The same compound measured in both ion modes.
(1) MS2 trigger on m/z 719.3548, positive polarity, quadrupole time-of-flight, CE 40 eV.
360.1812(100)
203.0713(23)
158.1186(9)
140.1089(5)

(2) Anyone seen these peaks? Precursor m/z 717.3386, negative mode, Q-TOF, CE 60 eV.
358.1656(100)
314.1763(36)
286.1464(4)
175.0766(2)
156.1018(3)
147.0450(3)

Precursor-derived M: 359.1738 from 719.3548 as [2M+H]+, 359.1729 from 717.3386 as [2M-H]-.
formula	C20H25NO5
fragments	from the [2M-H]- precursor, 358.1656 C20H24NO5-; 314.1763 C19H24NO3-; 286.1464 C17H20NO3-; 156.1018 C8H14NO2-; 147.0450 C9H7O2-
smiles	O=C(O)CCC1CCCCN1C(=O)C1CC1c1ccc2c(c1)OCCO2
